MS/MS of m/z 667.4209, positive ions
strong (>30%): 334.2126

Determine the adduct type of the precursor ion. [2M+H]+. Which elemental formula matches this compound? C18H27N3O3. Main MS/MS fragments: 334.2126 C18H28N3O3+. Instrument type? Bruker timsTOF Pro 2. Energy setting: 20 eV. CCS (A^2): 257.8.
